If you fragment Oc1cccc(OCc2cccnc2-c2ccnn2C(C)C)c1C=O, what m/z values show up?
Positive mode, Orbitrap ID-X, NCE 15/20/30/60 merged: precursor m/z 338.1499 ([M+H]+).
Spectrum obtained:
1) 95.0491 | 3 "C6H7O+"
2) 103.0541 | 15
3) 104.0494 | 2
4) 128.0494 | 3
5) 130.0650 | 53
6) 131.0603 | 20
7) 146.0600 | 2
8) 158.0710 | 100 "C9H8N3+"
9) 159.0552 | 3 "C9H7N2O+"
10) 186.1025 | 4 "C11H12N3+"
11) 200.1180 | 33 "C12H14N3+"
12) 338.1493 | 12 "C19H20N3O3+"
